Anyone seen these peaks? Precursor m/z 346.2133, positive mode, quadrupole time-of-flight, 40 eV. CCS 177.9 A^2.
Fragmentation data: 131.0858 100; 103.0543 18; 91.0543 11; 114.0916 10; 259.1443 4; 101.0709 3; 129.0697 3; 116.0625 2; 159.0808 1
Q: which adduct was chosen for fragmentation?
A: [M+H]+
Q: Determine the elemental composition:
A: C19H27N3O3
Q: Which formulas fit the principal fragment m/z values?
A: 259.1443 C15H19N2O2+; 131.0858 C10H11+; 114.0916 C6H12NO+; 103.0543 C8H7+; 91.0543 C7H7+
Q: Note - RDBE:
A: 8
Q: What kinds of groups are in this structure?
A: amide; tertiary amine; benzene ring; morpholine
Q: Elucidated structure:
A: O=C(CNC(=O)C1(c2ccccc2)CCC1)NCCN1CCOCC1
